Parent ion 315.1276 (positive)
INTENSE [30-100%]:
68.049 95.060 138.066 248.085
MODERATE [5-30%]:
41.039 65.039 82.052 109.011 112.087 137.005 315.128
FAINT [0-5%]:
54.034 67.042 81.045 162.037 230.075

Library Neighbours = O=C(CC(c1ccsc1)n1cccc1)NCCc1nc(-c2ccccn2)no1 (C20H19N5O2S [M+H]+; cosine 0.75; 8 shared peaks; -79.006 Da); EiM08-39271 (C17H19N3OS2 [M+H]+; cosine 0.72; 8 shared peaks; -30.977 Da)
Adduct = [M+H]+
Candidate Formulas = C16H24ClO2P (+0.3 ppm), C16H18N4OS (+0.6 ppm), C13H16F2N4O3 (+4.1 ppm), C14H23N2O2PS (-4.7 ppm); 22 CHNOPSFCl formulas within 5 ppm
Formula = C16H18N4OS
Fragments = 248.085 C12H14N3OS+; 138.066 C6H8N3O+; 137.005 C7H5OS+; 112.087 C5H10N3+; 109.011 C6H5S+; 95.060 C5H7N2+; 68.049 C4H6N+; 65.039 C5H5+
Smiles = n1(C(CC(=O)NCCc2cnc[nH]2)c2ccsc2)cccc1
Instrument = Orbitrap ID-X, MSn scans merged into one pseudo-MS2
Collision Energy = merged NCE 20/30/40/60
